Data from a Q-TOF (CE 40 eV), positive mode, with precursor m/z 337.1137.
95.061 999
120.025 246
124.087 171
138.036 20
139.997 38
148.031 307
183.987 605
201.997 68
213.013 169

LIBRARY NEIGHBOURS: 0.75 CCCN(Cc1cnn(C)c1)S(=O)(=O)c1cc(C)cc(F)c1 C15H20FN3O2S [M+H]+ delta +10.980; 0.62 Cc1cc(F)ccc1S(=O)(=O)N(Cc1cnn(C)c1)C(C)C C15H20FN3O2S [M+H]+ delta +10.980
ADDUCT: [M+H]+
FORMULA: C15H17FN4O2S
SMILES: CCCN(Cc1cnn(C)c1)S(=O)(=O)c1cccc(F)c1C#N
NAME: 2-cyano-3-fluoro-N-[(1-methyl-1H-pyrazol-4-yl)methyl]-N-propylbenzene-1-sulfonamide
